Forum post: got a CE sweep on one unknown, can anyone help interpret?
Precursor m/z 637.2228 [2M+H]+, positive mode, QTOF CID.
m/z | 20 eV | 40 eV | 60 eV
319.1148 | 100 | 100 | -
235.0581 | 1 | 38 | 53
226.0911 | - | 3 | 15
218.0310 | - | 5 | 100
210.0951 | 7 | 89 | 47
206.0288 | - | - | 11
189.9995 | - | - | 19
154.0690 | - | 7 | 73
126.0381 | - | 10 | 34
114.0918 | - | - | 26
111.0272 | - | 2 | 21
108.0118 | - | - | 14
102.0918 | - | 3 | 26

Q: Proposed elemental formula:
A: C13H22N2O3S2
Q: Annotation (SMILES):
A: CN(C)S(=O)(=O)c1ccc(CCNC(=O)C(C)(C)C)s1
Q: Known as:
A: N-{2-[5-(dimethylsulfamoyl)thiophen-2-yl]ethyl}-2,2-dimethylpropanamide
